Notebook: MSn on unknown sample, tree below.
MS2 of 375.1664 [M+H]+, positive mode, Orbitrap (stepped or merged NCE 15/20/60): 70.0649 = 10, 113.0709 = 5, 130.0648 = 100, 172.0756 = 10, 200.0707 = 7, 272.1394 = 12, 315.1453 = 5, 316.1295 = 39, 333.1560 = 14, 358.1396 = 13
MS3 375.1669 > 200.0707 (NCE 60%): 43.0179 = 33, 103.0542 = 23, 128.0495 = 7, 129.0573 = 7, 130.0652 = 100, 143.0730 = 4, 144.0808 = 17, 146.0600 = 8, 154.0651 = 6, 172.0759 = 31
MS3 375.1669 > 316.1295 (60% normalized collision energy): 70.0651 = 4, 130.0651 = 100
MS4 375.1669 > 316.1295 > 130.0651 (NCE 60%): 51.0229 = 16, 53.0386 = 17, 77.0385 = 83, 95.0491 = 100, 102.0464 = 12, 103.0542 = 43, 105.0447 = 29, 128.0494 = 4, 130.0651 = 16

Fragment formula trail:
C18H23N4O5+ -(C6H13N3O3)-> C12H10NO2+
C18H23N4O5+ -(C2H5NO)-> C16H18N3O4+ -(C7H10N2O4)-> C9H8N+
FORMULA: C18H22N4O5
CLASS: Amino acids, peptides, and analogues
SMILES: CC(=O)c1cn(CC(=O)NC(CCCNC(N)=O)C(=O)O)c2ccccc12
